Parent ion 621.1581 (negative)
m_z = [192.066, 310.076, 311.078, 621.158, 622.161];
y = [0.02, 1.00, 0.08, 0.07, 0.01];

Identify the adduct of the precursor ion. [2M-H]-
Elemental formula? C14H17NO5S
Annotated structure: O=C(CCc1ccc(C(=O)O)cc1)NC1CCS(=O)(=O)C1
Instrument: Bruker timsTOF Pro 2
CE: 20 eV
CCS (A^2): 235.7
